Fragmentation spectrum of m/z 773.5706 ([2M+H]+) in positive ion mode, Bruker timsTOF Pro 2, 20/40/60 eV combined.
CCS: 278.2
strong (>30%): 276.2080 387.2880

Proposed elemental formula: C21H34N6O. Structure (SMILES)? CCn1c(C)nnc1CN1CCCC(Cc2nc(C3CCCCCC3)no2)C1. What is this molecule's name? 3-[(3-cycloheptyl-1,2,4-oxadiazol-5-yl)methyl]-1-[(4-ethyl-5-methyl-4H-1,2,4-triazol-3-yl)methyl]piperidine.
